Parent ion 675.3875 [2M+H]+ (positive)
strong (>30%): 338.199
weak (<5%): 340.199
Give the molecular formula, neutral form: C19H23N5O. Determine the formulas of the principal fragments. 338.199 C19H24N5O+. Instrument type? Bruker timsTOF Pro 2. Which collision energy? 20 eV. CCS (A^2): 260.0.
